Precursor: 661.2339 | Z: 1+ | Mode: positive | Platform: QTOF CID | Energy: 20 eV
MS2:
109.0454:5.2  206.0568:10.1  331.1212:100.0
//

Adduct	[2M+H]+
Formula	C16H15FN4O3
